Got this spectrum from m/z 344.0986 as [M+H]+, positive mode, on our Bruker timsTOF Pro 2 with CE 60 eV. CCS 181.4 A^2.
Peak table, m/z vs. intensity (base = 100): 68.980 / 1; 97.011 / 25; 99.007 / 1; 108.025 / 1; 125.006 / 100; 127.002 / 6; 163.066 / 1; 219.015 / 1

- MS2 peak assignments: 125.006 C6H5OS+, 97.011 C5H5S+
- What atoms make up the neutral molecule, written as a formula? C16H14FN5OS
- IHD? 12
- Contained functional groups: amide; benzene ring; thiophene; aryl fluoride
- Inferred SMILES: Cc1ccsc1C(=O)Nc1cc(-n2nnnc2C2CC2)ccc1F
